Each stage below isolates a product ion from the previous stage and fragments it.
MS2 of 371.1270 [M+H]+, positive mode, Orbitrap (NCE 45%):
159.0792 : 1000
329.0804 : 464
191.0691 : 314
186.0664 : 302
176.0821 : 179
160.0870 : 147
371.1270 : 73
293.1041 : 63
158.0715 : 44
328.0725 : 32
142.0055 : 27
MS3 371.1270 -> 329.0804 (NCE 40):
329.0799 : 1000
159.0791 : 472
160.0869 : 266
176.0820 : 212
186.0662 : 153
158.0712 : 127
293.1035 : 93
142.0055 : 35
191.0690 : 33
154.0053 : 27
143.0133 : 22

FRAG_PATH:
C19H20ClN4O2+ -(C3H6)-> C16H14ClN4O2+
1. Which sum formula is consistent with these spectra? C19H19ClN4O2
2. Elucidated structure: c1(OCCC)ccc(NC(=O)c2cncc(-c3cnn(C)c3)c2)cc1Cl
